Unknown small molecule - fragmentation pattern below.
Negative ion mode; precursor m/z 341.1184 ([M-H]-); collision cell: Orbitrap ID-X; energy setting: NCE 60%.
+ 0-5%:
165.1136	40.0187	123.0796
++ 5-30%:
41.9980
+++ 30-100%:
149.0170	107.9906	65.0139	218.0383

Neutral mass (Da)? 342.1263. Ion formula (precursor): C16H17N6OS-. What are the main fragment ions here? 218.0383 C10H8N3OS-, 149.0170 C7H5N2S-, 65.0139 C3HN2-. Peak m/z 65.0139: C3HN2-. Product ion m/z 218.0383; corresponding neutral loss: C6H9N3. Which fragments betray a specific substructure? 41.9980 = cyanate. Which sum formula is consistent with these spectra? C16H18N6OS. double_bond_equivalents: 11. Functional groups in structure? amide; thiophene; pyrazole. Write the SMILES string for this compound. CC(C)c1nnc2n1CCN(C(=O)c1cc(-c3cccs3)[nH]n1)C2. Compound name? 5-[3-(PROPAN-2-YL)-5H,6H,7H,8H-[1,2,4]TRIAZOLO[4,3-A]PYRAZINE-7-CARBONYL]-3-(THIOPHEN-2-YL)-1H-PYRAZOLE.
